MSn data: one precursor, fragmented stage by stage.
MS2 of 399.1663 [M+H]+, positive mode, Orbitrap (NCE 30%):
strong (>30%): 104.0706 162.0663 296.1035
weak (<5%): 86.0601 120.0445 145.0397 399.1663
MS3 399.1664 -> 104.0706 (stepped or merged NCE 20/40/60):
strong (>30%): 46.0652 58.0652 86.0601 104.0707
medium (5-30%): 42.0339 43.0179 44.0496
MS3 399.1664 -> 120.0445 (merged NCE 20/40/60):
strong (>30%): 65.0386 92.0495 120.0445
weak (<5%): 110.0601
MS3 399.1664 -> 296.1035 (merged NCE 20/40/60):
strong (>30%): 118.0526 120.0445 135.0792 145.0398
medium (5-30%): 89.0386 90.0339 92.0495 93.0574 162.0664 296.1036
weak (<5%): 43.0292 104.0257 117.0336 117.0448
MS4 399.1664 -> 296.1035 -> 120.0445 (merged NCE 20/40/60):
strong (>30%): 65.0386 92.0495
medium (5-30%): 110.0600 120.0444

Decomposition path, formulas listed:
C20H23N4O5+ -(C16H13N3O3)-> C4H10NO2+
C20H23N4O5+ -(C4H9NO2)-> C16H14N3O3+
- What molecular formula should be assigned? C20H22N4O5
- Class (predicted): Phenylpropanoids and polyketides / Depsides and depsidones
- State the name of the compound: Camostat Mesilate
- Any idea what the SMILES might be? CN(C)C(=O)COC(=O)Cc1ccc(OC(=O)c2ccc(N=C(N)N)cc2)cc1
